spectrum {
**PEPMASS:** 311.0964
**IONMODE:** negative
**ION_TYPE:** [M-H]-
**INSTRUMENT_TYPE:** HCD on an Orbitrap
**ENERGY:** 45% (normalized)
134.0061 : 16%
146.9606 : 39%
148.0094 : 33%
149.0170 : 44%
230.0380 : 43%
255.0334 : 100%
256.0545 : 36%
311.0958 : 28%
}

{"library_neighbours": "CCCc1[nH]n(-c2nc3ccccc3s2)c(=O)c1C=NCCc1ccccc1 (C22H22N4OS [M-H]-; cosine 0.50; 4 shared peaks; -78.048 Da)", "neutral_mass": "312.1045", "formula": "C16H16N4OS", "precursor_ion": "C16H15N4OS-", "fragments": "256.0545 C13H10N3OS-; 255.0334 C12H7N4OS-; 230.0380 C11H8N3OS-; 134.0061 C7H4NS-", "name": "(4Z)-2-(1,3-benzothiazol-2-yl)-4-[1-(cyclopropylamino)ethylidene]-5-methyl-2,4-dihydro-3H-pyrazol-3-one", "smiles": "CC(=NC1CC1)c1c(C)[nH]n(-c2nc3ccccc3s2)c1=O"}
